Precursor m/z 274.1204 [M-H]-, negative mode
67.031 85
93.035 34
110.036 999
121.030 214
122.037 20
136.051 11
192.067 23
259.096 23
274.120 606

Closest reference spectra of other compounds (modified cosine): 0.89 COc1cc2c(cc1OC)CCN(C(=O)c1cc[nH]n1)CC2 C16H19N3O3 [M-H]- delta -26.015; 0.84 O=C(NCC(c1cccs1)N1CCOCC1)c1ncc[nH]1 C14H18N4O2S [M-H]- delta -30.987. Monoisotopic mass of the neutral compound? 275.1270. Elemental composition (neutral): C14H17N3O3. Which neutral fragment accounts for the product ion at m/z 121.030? C7H11N3O. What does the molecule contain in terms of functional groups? amide, methoxy, benzene ring, pyrazole. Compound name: N-[2-(3,4-dimethoxyphenyl)ethyl]-1H-pyrazole-3-carboxamide. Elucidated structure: COc1ccc(CCNC(=O)c2cc[nH]n2)cc1OC. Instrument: Bruker timsTOF Pro 2. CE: 20/40/60 eV combined. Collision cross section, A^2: 163.4.
